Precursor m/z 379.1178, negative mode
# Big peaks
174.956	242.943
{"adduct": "[M+Cl]-", "candidate_formulas": "C17H20N4O4 (-0.2 ppm), C16H24O8 (+3.7 ppm), C14H26F2O5S (+4.4 ppm), C15H25N2O5P (-5.0 ppm); 34 CHNOPSFCl formulas within 5 ppm", "formula": "C17H20N4O4", "precursor_ion": "C17H20ClN4O4-", "smiles": "Cc1cc(C)n(C(CNC(=O)CN2C(=O)CCC2=O)c2ccco2)n1", "instrument": "Orbitrap ID-X", "collision_energy": "15% (normalized)"}
